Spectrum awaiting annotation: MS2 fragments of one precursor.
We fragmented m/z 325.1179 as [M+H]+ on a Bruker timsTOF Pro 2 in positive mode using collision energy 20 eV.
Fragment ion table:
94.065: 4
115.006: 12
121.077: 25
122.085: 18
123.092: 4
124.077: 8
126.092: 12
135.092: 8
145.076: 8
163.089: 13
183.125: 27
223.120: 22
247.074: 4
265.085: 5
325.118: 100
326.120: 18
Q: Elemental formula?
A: C13H17ClN6O2
Q: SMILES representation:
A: Cn1cc(C2CN(C(=O)Cn3cc(Cl)cn3)CC2OC)nn1
